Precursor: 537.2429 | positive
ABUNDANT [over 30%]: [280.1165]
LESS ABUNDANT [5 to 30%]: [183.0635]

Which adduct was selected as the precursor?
[2M+Na]+
Neutral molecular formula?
C12H19NO5
Give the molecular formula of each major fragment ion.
280.1165 C12H19NNaO5+
Canonical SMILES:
O=C(O)C1CCCN1C(=O)COCC1CCCO1
What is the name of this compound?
(2R)-1-{2-[(oxolan-2-yl)methoxy]acetyl}pyrrolidine-2-carboxylic acid
Instrument:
Bruker timsTOF Pro 2
CE:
60 eV
Collision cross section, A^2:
215.6
